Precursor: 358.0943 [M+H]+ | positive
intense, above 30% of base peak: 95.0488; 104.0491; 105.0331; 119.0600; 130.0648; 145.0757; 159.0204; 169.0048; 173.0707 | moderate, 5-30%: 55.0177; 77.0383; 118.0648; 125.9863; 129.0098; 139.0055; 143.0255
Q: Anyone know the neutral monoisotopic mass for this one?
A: 357.0880
Q: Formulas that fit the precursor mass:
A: C16H18ClF2N3S (-2.2 ppm), C18H16ClN3O3 (-2.8 ppm), C19H19NO2S2 (+3.6 ppm), C11H21ClF4NO3P (-3.8 ppm); 51 CHNOPSFCl formulas within 5 ppm
Q: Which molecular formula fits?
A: C18H16ClN3O3
Q: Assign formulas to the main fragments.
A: 173.0707 C10H9N2O+, 169.0048 C8H6ClO2+, 145.0757 C9H9N2+, 130.0648 C9H8N+, 119.0600 C7H7N2+, 118.0648 C8H8N+, 105.0331 C7H5O+, 104.0491 C7H6N+
Q: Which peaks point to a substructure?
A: 105.0331 = benzoyl; 77.0383 = phenyl
Q: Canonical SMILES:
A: COc1cc(Cl)cc(C(=O)NCCc2nnc(-c3ccccc3)o2)c1
Q: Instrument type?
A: Orbitrap ID-X
Q: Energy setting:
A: 60% (normalized)
